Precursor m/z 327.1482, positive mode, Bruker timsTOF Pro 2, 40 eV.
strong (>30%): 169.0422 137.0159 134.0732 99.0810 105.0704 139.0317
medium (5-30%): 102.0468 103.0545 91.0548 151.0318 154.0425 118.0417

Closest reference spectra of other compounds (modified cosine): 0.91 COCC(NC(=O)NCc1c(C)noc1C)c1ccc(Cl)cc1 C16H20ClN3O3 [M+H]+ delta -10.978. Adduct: [M+H]+. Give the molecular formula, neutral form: C16H23ClN2O3. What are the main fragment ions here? 169.0422 C9H10ClO+; 139.0317 C8H8Cl+; 137.0159 C8H6Cl+; 105.0704 C8H9+; 103.0545 C8H7+; 102.0468 C8H6+; 99.0810 C6H11O+; 91.0548 C7H7+. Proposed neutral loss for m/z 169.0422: C7H14N2O2. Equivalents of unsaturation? 6. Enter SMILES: COCC(NC(=O)NCC1CCOCC1)c1ccc(Cl)cc1.
